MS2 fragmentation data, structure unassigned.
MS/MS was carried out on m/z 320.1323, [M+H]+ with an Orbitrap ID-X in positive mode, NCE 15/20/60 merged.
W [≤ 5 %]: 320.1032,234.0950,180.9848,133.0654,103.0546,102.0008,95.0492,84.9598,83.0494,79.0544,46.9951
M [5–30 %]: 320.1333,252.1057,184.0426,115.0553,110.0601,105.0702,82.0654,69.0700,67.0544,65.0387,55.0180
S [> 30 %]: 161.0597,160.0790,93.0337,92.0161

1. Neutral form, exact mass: 319.1242
2. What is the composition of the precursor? C17H22NO3S+
3. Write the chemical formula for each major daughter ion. 252.1057 C13H18NO2S+; 161.0597 C10H9O2+; 110.0601 C6H8NO+; 82.0654 C5H8N+; 79.0544 C6H7+; 69.0700 C5H9+; 67.0544 C5H7+; 65.0387 C5H5+
4. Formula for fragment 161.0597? C10H9O2+
5. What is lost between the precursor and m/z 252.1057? C4H4O
6. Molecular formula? C17H21NO3S
7. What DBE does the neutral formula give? 8
8. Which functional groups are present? amide, alcohol, furan, thiophene
9. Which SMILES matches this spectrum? CC(O)c1ccc(C2(CNC(=O)c3ccco3)CCCC2)s1
10. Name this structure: N-((1-(5-(1-hydroxyethyl)thiophen-2-yl)cyclopentyl)methyl)furan-2-carboxamide
